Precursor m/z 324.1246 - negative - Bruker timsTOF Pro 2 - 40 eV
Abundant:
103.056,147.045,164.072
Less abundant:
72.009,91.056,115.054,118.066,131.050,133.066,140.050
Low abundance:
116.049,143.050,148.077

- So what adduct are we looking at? [M-H]-
- Anyone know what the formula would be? C19H19NO4
- Structure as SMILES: C(c1ccccc1)C(NC(=O)CC1OCc2ccccc21)C(=O)O
